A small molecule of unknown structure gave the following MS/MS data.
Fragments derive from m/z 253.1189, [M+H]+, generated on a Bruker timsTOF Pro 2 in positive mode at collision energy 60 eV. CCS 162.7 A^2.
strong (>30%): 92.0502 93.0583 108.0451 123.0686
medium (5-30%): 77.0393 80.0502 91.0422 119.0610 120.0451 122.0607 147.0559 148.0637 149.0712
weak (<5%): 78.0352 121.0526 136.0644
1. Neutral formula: C12H16N2O4
2. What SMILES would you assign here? COCc1cncc(C(=O)NCC(C)C(=O)O)c1
